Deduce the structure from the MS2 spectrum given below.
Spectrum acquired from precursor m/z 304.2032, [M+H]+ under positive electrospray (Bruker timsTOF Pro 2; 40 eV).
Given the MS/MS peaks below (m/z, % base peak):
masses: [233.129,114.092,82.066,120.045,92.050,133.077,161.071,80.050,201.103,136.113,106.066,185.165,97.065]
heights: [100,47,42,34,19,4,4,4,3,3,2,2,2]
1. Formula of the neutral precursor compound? C17H25N3O2
2. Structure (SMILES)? COC1CC(CN2CCCC2)N(C(=O)Cc2cccnc2)C1
3. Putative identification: 1-[(2S,4S)-4-methoxy-2-[(pyrrolidin-1-yl)methyl]pyrrolidin-1-yl]-2-(pyridin-3-yl)ethan-1-one
